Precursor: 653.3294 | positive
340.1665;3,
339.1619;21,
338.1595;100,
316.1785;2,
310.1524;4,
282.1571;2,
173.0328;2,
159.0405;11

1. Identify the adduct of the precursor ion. [2M+Na]+
2. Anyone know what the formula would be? C16H21N5O2
3. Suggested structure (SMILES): Cc1cn2nnc(C(=O)NC(C)C3CC4CCC3C4)c2c(=O)[nH]1
4. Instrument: Bruker timsTOF Pro 2
5. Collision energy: 40 eV
6. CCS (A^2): 263.4
